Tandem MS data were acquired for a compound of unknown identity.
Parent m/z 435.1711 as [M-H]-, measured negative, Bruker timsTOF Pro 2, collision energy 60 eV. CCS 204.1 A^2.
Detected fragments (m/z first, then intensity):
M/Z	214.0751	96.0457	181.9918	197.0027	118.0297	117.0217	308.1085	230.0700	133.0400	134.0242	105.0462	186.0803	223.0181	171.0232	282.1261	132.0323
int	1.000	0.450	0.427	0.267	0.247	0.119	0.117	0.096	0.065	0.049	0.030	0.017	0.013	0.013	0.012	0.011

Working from [M-H]-: M = 435.1711 + 1.0073 = 436.1784 Da.
formula_candidates=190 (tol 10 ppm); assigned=C20H28N4O5S; error=+0.8 ppm; rdbe=9
Observed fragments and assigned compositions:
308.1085 C14H18N3O3S-, loss of C6H9NO2
197.0027 C7H5N2O3S-, loss of C13H22N2O2
181.9918 C7H4NO3S-, loss of C13H23N3O2
118.0297 C7H4NO-, loss of C13H23N3O4S
105.0462 C6H5N2-, loss of C14H22N2O5S
96.0457 C5H6NO-, loss of C15H21N3O4S
ID: CCC(CO)N1CCN(S(=O)(=O)c2ccc(NC(=O)c3oc(C)nc3C)cc2)CC1  FORMULA: C20H28N4O5S
